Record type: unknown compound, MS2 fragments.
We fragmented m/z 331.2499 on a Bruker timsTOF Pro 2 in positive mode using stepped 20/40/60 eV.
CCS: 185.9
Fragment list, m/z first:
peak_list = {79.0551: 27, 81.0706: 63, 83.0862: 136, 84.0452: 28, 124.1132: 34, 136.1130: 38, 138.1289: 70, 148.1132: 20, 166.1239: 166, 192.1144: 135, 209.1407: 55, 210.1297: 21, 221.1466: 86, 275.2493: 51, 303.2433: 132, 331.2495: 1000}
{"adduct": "[M+H]+", "neutral_mass": "330.2420", "precursor_ion": "C19H31N4O+", "fragments": "192.1144 C10H14N3O+, 166.1239 C10H16NO+, 83.0862 C6H11+", "formula": "C19H30N4O", "rdbe": "7", "groups": "amide; pyrrolidine", "smiles": "Cc1c(C(=O)N2CCCC2C2CCCC2)nnn1CC1CCCC1"}
